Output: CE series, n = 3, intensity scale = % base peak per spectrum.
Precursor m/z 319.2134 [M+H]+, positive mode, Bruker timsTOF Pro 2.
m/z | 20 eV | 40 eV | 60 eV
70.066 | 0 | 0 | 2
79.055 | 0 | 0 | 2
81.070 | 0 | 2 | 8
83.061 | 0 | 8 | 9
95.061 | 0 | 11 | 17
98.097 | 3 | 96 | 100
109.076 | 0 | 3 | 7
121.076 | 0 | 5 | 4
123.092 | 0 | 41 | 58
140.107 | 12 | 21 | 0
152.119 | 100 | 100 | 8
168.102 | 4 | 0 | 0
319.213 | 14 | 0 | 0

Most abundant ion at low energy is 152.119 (C8H14N3+); at high energy it is 98.097 (C6H12N+).
Peak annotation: 152.119 C8H14N3+, 140.107 C8H14NO+, 123.092 C7H11N2+, 98.097 C6H12N+, 95.061 C5H7N2+. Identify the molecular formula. C17H26N4O2. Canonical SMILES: CC(=O)NC1(C(=O)N2CCC(c3nccn3C)C2)CCCCC1. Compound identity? N-{1-[3-(1-methyl-1H-imidazol-2-yl)pyrrolidine-1-carbonyl]cyclohexyl}acetamide.
